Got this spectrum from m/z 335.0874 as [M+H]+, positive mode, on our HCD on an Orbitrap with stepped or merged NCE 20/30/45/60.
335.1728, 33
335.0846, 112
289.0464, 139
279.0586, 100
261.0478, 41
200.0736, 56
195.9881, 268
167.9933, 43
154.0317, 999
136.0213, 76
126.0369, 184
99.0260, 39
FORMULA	C16H18N2O2S2
PRECURSOR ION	C16H19N2O2S2+
SMILES	CCOC(=O)c1c(NC(=S)Nc2ccccc2)sc(C)c1C
